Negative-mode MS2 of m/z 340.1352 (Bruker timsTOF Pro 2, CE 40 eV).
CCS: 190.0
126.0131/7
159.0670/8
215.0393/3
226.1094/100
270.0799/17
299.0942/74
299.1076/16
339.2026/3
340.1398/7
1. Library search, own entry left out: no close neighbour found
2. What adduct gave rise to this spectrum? [M-H]-
3. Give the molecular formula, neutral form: C16H19N7S
4. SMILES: c1nc(Sc2nnc(C3CCNCC3)n2C2CC2)c2cc[nH]c2n1
